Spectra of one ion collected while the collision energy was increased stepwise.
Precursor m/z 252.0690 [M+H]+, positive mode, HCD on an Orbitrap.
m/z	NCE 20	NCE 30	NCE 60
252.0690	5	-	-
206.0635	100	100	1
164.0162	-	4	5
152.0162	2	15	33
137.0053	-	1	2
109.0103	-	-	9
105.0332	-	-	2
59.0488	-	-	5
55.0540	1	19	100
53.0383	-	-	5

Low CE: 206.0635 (C11H12NOS+) most intense. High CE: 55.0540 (C4H7+) most intense.
Question: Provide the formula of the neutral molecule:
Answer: C12H13NO3S
Question: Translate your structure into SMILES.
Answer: CC(C)C(C(=O)O)n1sc2ccccc2c1=O
